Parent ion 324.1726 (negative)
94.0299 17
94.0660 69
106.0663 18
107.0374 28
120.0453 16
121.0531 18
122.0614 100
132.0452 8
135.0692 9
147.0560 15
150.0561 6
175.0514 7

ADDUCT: [M-H]-
NEUTRAL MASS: 325.1790
FORMULA: C19H23N3O2
GROUPS: amide, aniline nitrogen, benzene ring, pyridine, piperazine
SMILES: c1ccc(N2CCN(C(=O)c3cc(CC)[nH]c(=O)c3)CC2)cc1C
INSTRUMENT: Bruker timsTOF Pro 2
COLLISION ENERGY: 60 eV
CCS: 194.4
